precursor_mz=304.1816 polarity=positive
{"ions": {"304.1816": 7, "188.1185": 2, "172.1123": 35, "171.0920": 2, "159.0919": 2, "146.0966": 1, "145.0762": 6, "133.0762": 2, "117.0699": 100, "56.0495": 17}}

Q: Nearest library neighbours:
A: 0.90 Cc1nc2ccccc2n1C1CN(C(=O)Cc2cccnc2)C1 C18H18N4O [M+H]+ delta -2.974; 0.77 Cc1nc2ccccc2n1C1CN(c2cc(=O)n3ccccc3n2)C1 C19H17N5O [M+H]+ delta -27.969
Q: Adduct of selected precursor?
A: [M+H]+
Q: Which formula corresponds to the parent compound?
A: C20H21N3
Q: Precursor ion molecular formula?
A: C20H22N3+
Q: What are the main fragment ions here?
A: 172.1123 C12H14N+, 145.0762 C9H9N2+, 117.0699 C9H9+, 56.0495 C3H6N+
Q: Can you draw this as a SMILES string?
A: Cc1nc2ccccc2n1C1CN(C2Cc3ccccc3C2)C1
Q: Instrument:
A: Orbitrap ID-X
Q: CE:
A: NCE 30
